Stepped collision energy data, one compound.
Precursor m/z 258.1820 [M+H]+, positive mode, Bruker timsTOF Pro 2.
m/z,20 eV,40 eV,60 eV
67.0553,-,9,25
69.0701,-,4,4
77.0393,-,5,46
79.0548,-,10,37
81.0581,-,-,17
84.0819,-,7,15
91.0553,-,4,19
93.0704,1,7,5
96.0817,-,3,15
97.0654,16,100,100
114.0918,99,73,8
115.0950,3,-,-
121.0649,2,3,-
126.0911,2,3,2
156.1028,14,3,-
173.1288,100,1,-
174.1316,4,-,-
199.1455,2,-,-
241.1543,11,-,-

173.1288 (C8H17N2O2+) is most intense at low collision energy but is overtaken by 97.0654 (C6H9O+) at high collision energy.
Question: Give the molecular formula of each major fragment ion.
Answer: 241.1543 C12H21N2O3+, 173.1288 C8H17N2O2+, 156.1028 C8H14NO2+, 114.0918 C6H12NO+, 97.0654 C6H9O+, 96.0817 C6H10N+, 91.0553 C7H7+, 84.0819 C5H10N+
Question: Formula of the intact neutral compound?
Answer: C12H23N3O3
Question: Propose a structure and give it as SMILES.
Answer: CC(C)NC(=O)NC(CC(N)=O)C1CCOCC1
